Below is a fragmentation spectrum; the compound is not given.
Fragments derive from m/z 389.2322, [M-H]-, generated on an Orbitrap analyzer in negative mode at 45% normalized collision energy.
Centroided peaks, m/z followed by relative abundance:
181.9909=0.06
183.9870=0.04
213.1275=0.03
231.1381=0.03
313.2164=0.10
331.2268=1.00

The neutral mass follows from [M-H]- as 389.2322 + 1.0073 = 390.2395 Da.
With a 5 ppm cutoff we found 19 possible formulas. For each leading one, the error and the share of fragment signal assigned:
C17H35N4O4P -0.3 ppm, 88%
C13H32F2N6O5 -1.9 ppm, 92%
C23H34O5 -2.9 ppm, 92%
C19H35F5S +3.9 ppm, 88%
Tied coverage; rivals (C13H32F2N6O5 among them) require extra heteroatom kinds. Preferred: C23H34O5, -2.9 ppm, RDBE 7.
Peak-by-peak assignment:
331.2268 C21H31O3-, loss of C2H2O2
313.2164 C21H29O2-, loss of C2H4O3
Can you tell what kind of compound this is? Benzene and substituted derivatives / Phenoxyacetic acid derivatives
Answer: Treprostinil; C23H34O5; CCCCCC(O)CCC1C(O)CC2Cc3c(cccc3OCC(=O)O)CC21
